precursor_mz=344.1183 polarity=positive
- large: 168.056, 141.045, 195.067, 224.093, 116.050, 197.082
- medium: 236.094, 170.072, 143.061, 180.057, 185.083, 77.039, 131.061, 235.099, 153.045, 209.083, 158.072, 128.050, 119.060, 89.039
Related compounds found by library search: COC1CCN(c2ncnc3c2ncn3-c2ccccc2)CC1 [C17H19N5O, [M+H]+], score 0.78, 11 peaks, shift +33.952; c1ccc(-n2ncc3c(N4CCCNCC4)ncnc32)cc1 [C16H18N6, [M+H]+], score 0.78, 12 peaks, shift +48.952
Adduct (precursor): [M+H]+
What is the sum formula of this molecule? C16H17N5O2S
Fragment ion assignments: 236.094 C13H10N5+, 224.093 C12H10N5+, 197.082 C11H9N4+, 195.067 C11H7N4+, 180.057 C11H6N3+
Do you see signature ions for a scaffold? 77.039 = phenyl
Which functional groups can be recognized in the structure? sulfone; benzene ring; pyrazole; pyrimidine
Elucidated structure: O=S1(=O)CC(CCNc2ncnc3c2cnn3-c2ccccc2)C1
Which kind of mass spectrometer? Bruker timsTOF Pro 2
Which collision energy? 60 eV
Collision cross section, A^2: 182.1
